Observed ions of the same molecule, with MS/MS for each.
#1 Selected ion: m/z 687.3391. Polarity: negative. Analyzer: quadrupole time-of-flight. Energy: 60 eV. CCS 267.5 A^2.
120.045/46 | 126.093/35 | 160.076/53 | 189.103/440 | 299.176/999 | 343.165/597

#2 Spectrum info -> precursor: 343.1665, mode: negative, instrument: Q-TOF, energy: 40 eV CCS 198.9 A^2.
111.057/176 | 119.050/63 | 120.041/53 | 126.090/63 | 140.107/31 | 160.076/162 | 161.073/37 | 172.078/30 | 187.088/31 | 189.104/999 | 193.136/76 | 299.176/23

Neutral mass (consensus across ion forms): 344.1732 from 687.3391 as [2M-H]-; 344.1738 from 343.1665 as [M-H]-
Q: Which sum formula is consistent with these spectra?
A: C19H24N2O4
Q: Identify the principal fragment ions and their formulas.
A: from the [M-H]- precursor, 193.136 C11H17N2O-; 189.104 C11H13N2O-; 160.076 C10H10NO-; 119.050 C8H7O-; 111.057 C5H7N2O-
Q: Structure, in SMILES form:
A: c1ccc(C(=O)O)cc1C(=O)NC1CCN(C(=O)C2CCCCC2)C1
